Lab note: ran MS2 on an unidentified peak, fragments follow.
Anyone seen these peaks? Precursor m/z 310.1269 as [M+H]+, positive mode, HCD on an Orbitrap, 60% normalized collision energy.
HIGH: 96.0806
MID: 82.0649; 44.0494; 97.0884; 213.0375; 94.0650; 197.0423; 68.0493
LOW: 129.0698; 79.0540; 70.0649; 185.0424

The [M+H]+ assignment implies a neutral mass of 310.1269 - 1.0073 = 309.1196 Da.
Elemental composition C19H19NOS (+2.9 ppm, RDBE 11), picked from 14 formulas within 5 ppm.
Peak-by-peak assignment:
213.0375 C13H9OS+, loss of C6H11N
97.0884 C6H11N+, loss of C13H9OS
96.0806 C6H10N+, loss of C13H10OS
82.0649 C5H8N+, loss of C14H12OS
44.0494 C2H6N+, loss of C17H14OS
Substructure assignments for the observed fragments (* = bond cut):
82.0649 *CCN(C)CC*
Final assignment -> ketotifen, C19H19NOS, CN1CCC(=C2c3ccccc3CC(=O)c3sccc32)CC1
Compound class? Organoheterocyclic compounds > Cycloheptathiophenes
